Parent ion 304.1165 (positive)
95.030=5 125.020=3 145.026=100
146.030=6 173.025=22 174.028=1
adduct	[M+H]+
candidate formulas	C10H22ClNO7 (+2.5 ppm), C14H16F3NO3 (+3.3 ppm), C14H19F2NO2S (-4.1 ppm), C10H23Cl2N3O3 (-8.0 ppm); 42 CHNOPSFCl formulas within 10 ppm
formula	C14H16F3NO3
fragments	173.025 C10H5O3+; 145.026 C7H4F3+
rdbe	6
smiles	C(=O)(c1ccc(C(F)(F)F)cc1)N(CCC(=O)O)C(C)C
instrument	Bruker timsTOF Pro 2
collision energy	60 eV
ccs	166.8
